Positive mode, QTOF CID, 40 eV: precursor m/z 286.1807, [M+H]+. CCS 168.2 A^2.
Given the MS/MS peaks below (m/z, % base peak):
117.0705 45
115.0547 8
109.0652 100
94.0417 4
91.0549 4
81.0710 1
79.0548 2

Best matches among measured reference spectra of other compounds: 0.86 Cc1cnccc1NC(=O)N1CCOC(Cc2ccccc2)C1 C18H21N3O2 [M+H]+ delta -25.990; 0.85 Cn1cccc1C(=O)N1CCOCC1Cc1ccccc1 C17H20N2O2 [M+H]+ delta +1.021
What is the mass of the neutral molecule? 285.1729
Formula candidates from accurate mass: C18H23NO2 (+1.9 ppm), C15H24FNO3 (-2.1 ppm), C13H24ClN5 (+4.9 ppm), C11H20FN7O (+7.3 ppm); 13 CHNOPSFCl formulas within 10 ppm
Assigned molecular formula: C18H23NO2
Write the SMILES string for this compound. CCc1ccc(CN(CCO)C2CCc3ccccc32)o1
